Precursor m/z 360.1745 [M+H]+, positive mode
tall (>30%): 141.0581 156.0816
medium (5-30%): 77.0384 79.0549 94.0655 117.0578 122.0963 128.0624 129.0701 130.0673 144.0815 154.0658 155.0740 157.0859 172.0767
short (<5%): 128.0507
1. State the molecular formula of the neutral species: C19H25N3O2S
2. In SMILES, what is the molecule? Cc1cc(C)c2cccnc2c1S(=O)(=O)N1CC(CN)CC12CCC2
3. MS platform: Bruker timsTOF Pro 2
4. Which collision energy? 60 eV
5. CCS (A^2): 180.2
